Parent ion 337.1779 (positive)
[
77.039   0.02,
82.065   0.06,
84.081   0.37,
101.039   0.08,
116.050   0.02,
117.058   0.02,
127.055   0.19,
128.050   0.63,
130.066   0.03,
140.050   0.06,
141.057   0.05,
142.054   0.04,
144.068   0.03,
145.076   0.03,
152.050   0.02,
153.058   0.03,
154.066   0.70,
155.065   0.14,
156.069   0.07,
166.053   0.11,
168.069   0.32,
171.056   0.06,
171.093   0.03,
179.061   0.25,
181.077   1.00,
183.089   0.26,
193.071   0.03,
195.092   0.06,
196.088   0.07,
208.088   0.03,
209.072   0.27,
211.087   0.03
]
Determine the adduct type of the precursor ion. [M+H]+
Formula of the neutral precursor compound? C18H20N6O
Putative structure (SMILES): Cc1c(C(=O)N2CCCC2CN)nnn1-c1cccc2ncccc12
Q: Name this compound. 1-{1-[5-methyl-1-(quinolin-5-yl)-1H-1,2,3-triazole-4-carbonyl]pyrrolidin-2-yl}methanamine
Instrument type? Bruker timsTOF Pro 2
CE: 60 eV
CCS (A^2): 189.6
